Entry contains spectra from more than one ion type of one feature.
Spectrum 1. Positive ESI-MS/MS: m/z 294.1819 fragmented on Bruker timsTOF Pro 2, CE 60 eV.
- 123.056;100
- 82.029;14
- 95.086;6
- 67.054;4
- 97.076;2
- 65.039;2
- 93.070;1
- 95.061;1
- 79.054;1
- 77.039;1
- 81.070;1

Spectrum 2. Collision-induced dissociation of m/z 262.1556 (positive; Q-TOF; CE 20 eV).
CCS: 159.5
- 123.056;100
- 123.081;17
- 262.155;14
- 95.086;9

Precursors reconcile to 293.1746 from 294.1819 as [M+H]+; 293.1745 from 262.1556 as [M+H-CH3OH]+.
Which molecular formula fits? C15H23N3O3. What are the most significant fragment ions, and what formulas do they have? from the [M+H]+ precursor, 123.056 C6H7N2O+, 95.086 C7H11+, 82.029 C4H4NO+, 67.054 C5H7+. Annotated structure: COC(=O)C1CCCCCC1NC(=O)c1cn(C)nc1C. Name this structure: methyl 2-(1,3-dimethyl-1H-pyrazole-4-amido)cycloheptane-1-carboxylate.
